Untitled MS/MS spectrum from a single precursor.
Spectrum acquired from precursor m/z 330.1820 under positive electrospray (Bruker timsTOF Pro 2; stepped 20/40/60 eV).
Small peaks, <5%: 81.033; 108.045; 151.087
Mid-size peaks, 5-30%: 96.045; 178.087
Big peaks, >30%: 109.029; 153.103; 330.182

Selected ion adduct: [M+H]+. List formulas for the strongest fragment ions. 178.087 C10H12NO2+; 153.103 C8H13N2O+; 109.029 C6H5O2+; 108.045 C6H6NO+; 96.045 C5H6NO+. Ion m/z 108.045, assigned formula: C6H6NO+. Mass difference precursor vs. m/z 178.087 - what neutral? C8H12N2O. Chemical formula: C18H23N3O3. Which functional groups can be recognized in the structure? amide; tertiary amine; pyridine; pyrrolidine; furan. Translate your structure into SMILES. Cc1ccoc1C(=O)N1CCC(Oc2ccnc(CN(C)C)c2)C1.
